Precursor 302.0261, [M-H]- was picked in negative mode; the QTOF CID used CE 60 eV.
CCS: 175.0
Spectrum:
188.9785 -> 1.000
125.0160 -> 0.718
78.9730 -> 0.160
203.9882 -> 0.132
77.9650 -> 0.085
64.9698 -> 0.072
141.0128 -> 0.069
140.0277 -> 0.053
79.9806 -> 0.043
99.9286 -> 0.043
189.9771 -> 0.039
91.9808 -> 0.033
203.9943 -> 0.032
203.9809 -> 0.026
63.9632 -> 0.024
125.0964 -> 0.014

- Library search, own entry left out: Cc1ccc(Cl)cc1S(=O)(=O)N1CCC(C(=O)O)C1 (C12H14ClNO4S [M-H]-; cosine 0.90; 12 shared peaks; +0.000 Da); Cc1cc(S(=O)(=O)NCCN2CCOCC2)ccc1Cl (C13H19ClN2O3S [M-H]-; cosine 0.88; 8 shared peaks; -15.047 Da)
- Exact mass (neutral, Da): 303.0332
- Formula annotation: C12H14ClNO4S
- Structure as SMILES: Cc1c(Cl)cccc1S(=O)(=O)N1CCC(C(=O)O)C1
